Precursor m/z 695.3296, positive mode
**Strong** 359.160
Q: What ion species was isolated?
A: [2M+Na]+
Q: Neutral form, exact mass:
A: 336.1699
Q: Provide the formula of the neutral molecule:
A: C18H20N6O
Q: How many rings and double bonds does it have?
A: 12
Q: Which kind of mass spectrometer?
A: Bruker timsTOF Pro 2
Q: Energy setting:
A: 40 eV
Q: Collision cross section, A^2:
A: 255.3
